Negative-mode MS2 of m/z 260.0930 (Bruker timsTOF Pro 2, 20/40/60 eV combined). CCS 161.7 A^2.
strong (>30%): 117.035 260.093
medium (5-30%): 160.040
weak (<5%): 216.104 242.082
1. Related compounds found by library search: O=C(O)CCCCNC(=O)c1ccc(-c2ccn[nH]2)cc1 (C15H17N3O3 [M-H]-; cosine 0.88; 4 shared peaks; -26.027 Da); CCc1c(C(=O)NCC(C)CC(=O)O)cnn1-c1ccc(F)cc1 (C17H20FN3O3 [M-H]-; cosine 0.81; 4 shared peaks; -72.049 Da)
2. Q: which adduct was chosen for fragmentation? [M-H]-
3. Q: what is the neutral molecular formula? C14H15NO4
4. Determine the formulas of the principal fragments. 242.082 C14H12NO3-, 216.104 C13H14NO2-, 160.040 C9H6NO2-, 117.035 C8H5O-
5. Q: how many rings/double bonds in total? 8
6. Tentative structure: c12ccccc1c(C(=O)NC(C)CCC(=O)O)co2
7. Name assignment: 4-[(1-benzofuran-3-yl)formamido]pentanoic acid
